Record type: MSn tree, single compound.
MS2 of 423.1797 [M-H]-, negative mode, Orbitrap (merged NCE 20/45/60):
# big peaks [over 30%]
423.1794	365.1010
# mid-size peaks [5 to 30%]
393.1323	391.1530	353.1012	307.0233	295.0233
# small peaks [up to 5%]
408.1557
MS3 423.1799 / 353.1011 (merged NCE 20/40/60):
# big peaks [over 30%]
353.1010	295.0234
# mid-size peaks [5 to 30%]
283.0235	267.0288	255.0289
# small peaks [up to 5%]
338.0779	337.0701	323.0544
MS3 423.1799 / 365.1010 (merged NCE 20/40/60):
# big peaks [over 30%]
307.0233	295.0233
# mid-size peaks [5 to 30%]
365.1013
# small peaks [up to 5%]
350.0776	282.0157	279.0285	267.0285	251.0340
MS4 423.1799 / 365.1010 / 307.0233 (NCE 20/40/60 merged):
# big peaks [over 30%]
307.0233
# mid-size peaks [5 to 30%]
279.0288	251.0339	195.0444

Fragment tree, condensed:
C25H27O6-, minus C5H10 gives C20H17O6-
C25H27O6-, minus C4H10 gives C21H17O6-, minus C4H10 gives C17H7O6-
{"formula": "C25H28O6", "smiles": "COc1cc2oc3cc(O)c(OC)c(CC=C(C)C)c3c(=O)c2c(O)c1CC=C(C)C", "name": "beta-Mangostin"}
